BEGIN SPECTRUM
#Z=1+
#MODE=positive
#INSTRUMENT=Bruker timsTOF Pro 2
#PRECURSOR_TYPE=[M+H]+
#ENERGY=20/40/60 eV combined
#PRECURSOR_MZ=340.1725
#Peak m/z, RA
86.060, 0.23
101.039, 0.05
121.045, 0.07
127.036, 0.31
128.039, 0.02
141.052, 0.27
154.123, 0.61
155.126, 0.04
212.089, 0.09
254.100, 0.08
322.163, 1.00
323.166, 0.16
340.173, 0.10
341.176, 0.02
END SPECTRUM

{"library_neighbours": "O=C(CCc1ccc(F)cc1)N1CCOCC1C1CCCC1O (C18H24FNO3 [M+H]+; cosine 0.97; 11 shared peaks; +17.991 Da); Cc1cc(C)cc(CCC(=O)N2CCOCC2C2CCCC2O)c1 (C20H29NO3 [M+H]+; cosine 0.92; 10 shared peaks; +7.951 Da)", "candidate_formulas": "C18H23F2NO3 (+1.8 ppm), C13H23F6NO2 (+5.7 ppm), C16H22F5NO (+9.0 ppm); 34 CHNOPSFCl formulas within 10 ppm", "formula": "C18H23F2NO3", "precursor_ion": "C18H24F2NO3+", "fragments": "322.163 C18H22F2NO2+; 154.123 C9H16NO+; 127.036 C7H5F2+", "rdbe": "7", "smiles": "O=C(CCc1ccc(F)cc1F)N1CCOCC1C1CCCC1O"}
